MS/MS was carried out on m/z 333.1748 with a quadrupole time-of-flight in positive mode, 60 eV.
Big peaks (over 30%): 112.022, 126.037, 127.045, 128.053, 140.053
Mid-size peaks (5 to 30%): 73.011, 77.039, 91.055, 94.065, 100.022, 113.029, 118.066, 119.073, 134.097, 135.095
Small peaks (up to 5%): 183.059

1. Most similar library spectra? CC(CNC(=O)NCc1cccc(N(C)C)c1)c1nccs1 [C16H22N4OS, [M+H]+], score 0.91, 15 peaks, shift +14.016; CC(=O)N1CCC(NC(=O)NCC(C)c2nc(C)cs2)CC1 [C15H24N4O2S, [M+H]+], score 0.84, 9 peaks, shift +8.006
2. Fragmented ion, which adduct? [M+H]+
3. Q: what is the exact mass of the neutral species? 332.1671
4. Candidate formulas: C18H30Cl2O (+0.5 ppm), C17H24N4OS (+1.3 ppm), C21H26ClF (-9.6 ppm), C9H25FN6O4S (+10.0 ppm); 37 CHNOPSFCl formulas within 10 ppm
5. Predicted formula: C17H24N4OS
6. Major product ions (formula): 140.053 C7H10NS+, 128.053 C6H10NS+, 127.045 C6H9NS+, 126.037 C6H8NS+, 112.022 C5H6NS+
7. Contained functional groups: aniline nitrogen; urea; benzene ring; thiazole
8. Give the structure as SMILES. Cc1csc(C(C)CNC(=O)NCc2cccc(N(C)C)c2)n1
